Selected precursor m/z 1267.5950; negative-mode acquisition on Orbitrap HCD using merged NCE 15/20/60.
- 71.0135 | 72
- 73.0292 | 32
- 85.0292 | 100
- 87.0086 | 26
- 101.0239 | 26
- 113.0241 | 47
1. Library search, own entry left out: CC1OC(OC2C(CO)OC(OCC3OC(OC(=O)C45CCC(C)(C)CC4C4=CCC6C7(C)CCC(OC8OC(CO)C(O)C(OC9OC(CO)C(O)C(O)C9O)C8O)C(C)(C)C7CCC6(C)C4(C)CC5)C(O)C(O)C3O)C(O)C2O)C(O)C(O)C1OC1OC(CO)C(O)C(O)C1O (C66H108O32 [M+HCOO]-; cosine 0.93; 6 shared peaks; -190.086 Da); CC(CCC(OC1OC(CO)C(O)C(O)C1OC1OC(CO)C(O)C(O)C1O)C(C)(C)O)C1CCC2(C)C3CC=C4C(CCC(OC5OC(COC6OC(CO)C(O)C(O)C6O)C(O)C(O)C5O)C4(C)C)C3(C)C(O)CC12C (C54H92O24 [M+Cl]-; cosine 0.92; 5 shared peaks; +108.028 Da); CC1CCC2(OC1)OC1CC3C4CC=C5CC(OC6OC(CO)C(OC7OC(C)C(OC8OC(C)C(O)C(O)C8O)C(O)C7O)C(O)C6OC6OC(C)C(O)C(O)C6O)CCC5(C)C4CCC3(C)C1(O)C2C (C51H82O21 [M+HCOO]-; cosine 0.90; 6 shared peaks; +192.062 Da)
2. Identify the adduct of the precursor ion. [M+HCOO]-
3. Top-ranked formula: C58H94O27
4. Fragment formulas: 113.0241 C5H5O3-; 87.0086 C3H3O3-; 85.0292 C4H5O2-; 73.0292 C3H5O2-; 71.0135 C3H3O2-
5. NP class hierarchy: Terpenoids; Triterpenoids
6. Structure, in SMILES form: CC1OC(OC2C(O)COC(OC3C(C)OC(OC4C(OC(=O)C56CCC(C)(C)CC5C5=CCC7C8(C)CC(O)C(OC9OC(CO)C(O)C(O)C9O)C(C)(CO)C8C(O)CC7(C)C5(C)CC6)OCC(O)C4O)C(O)C3O)C2O)C(O)C(O)C1O
7. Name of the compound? Mi-saponin A
8. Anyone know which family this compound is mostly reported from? Sapotaceae
